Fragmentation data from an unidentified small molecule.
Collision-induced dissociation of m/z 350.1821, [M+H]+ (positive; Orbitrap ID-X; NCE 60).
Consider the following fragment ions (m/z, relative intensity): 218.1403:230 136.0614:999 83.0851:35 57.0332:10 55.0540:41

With [M+H]+ as the ion type, we get M = 350.1821 - 1.0073 = 349.1748.
Taking C16H23N5O4 from the 17 candidates at 5 ppm (-0.5 ppm error, RDBE 8).
Peak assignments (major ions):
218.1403 C11H16N5+, loss of an anhydropentose (C5H8O4)
136.0614 C5H6N5+, loss of C11H18O4; protonated adenine
83.0851 C6H11+, loss of C10H13N5O4
55.0540 C4H7+, loss of C12H17N5O4
Fragment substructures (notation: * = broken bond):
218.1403 *n1cnc2c(NC3CCCCC3)ncnc21
136.0614 *Nc1ncnc2c1ncn2*
83.0851 *C1CCCCC1
Final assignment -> N6-Cyclohexyladenosine, C16H23N5O4, OCC1OC(n2cnc3c(NC4CCCCC4)ncnc32)C(O)C1O
